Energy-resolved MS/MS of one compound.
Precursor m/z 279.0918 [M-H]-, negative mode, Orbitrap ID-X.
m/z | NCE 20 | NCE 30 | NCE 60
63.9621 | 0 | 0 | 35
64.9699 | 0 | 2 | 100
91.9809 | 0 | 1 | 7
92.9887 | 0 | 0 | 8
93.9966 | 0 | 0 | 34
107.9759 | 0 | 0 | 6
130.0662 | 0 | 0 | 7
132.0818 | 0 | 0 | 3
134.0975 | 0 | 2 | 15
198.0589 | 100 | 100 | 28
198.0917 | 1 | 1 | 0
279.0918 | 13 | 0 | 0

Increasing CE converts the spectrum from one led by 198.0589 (C9H12NO2S-) to one led by 64.9699 (HO2S-).
1. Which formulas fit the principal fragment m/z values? 198.0589 C9H12NO2S-, 93.9966 CH4NO2S-, 64.9699 HO2S-, 63.9621 O2S-
2. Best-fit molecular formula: C12H16N4O2S
3. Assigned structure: Cc1ccc(S(=O)(=O)N(C)Cc2ncn[nH]2)c(C)c1
